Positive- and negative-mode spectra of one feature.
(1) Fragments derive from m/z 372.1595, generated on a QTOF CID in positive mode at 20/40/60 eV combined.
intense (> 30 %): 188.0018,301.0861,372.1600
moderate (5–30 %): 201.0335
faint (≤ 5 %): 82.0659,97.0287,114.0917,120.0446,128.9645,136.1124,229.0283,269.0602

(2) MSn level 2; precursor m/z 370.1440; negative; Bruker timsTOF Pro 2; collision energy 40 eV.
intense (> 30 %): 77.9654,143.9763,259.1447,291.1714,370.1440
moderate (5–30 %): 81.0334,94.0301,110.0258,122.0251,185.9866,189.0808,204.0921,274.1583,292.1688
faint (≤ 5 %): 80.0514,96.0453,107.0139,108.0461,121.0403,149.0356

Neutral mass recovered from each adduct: 371.1522 from 372.1595 as [M+H]+; 371.1513 from 370.1440 as [M-H]-.
{"formula": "C16H25N3O5S", "fragments": "from the [M-H]- precursor, 291.1714 C16H23N2O3-, 259.1447 C15H19N2O2-, 189.0808 C11H11NO2-, 143.9763 C4H2NO3S-, 77.9654 NO2S-", "smiles": "O=S(N)(=O)c1cc(C(=O)N2CC(OC)CC2CN2CCCC2)c(C)o1"}
